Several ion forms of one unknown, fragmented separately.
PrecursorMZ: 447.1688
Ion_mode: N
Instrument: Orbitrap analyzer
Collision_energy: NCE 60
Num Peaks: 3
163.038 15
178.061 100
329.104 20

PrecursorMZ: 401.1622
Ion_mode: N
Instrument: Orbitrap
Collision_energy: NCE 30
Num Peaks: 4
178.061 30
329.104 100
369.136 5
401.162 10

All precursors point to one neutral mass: 402.1706 from 447.1688 as [M+HCOO]-, 402.1695 from 401.1622 as [M-H]-.
- Which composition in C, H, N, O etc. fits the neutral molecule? C20H23FN4O4
- Main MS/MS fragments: from the [M-H]- precursor, 369.136 C19H18FN4O3-; 178.061 C8H8N3O2-
- Candidate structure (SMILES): COCCCn1c(C(=O)Nc2ccc(C)c(F)c2)cc2c(=O)n(C)c(=O)n(C)c21
